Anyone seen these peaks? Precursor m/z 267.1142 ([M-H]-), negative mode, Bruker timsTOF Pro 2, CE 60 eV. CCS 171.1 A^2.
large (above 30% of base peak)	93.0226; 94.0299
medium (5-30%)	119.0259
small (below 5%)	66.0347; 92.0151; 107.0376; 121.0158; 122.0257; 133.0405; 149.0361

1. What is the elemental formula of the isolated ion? C16H15N2O2-
2. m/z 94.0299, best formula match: C5H4NO-
3. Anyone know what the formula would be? C16H16N2O2
4. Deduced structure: O=C(c1ccc(O)cn1)N1CCC(c2ccccc2)C1
